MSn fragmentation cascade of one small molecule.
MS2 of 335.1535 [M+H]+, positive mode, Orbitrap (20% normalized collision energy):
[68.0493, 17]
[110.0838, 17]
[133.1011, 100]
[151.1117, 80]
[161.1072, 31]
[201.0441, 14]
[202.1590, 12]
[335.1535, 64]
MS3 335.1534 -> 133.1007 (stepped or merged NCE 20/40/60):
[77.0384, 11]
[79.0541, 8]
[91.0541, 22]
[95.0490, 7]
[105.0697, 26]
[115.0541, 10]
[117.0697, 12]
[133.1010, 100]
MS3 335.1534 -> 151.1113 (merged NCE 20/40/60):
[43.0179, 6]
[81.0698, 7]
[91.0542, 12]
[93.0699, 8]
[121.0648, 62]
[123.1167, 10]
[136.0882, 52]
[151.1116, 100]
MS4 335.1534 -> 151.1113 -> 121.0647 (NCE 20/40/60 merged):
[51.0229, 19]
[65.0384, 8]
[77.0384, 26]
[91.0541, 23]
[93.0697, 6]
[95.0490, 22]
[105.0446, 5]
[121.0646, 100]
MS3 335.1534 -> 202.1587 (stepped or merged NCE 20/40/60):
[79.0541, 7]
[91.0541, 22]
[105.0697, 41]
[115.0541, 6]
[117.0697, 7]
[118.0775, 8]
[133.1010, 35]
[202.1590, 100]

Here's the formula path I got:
C16H23N4O2S+ -(C6H10N4O2S)-> C10H13+
1. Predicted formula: C16H22N4O2S
2. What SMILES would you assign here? Cc1cc(C)c(C)c(S(=O)(=O)N2CCC(n3ccnn3)C2)c1C
